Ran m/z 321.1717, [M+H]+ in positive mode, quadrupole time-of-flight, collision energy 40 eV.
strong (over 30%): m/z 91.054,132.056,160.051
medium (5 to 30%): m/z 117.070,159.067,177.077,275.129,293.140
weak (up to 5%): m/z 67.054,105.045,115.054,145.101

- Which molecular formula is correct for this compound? C19H20N4O
- Annotation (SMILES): Cc1nc2c(C(=O)NCC3(c4ccccc4)CCC3)ccnc2[nH]1
